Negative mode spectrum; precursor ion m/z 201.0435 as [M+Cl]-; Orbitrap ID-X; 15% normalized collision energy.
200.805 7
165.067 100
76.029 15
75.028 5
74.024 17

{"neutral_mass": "166.0742", "candidate_formulas": "C8H10N2O2 (-0.8 ppm)", "formula": "C8H10N2O2", "fragments": "165.067 C8H9N2O2-", "smiles": "n12cncc1CC(C(=O)O)CC2"}
